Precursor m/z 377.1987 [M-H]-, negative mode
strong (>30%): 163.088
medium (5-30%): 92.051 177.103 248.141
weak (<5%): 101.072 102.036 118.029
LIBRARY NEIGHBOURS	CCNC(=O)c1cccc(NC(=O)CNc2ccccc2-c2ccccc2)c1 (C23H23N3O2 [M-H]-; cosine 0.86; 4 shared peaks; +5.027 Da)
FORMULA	C22H26N4O2
FRAGMENTS	248.141 C13H18N3O2-; 163.088 C9H11N2O-; 92.051 C6H6N-
SMILES	CCNC(=O)c1cccc(NC(=O)CN(CC)Cc2ccc3[nH]ccc3c2)c1
INSTRUMENT	Bruker timsTOF Pro 2
COLLISION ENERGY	60 eV
CCS	187.6
